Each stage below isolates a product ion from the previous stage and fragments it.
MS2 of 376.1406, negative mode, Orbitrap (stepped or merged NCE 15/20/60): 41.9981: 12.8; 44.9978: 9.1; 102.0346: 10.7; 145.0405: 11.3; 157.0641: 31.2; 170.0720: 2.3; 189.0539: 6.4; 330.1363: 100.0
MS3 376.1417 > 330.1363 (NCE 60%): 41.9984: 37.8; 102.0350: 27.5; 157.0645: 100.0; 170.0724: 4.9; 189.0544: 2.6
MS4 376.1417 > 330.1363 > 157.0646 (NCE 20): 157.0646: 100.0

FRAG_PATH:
C20H18N5O3- -(CH2O2)-> C19H16N5O- -(C10H9N2O)-> C9H7N3-
What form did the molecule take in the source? [M+HCOO]-
Formula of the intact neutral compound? C19H17N5O
Annotated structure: Cn1c(CCNC(=O)c2cccc(C#N)c2)nnc1-c1ccccc1
